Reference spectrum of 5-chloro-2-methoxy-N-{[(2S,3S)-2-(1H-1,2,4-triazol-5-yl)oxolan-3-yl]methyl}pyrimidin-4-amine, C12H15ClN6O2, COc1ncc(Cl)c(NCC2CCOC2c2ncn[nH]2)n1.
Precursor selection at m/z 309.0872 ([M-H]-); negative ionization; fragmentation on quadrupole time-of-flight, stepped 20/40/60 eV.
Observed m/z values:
m/z (Th)	158.013	309.088	107.013	108.057	138.068	122.036	142.990
Abundance	100	88	39	13	10	5	4
Ion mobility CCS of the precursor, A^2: 169.0
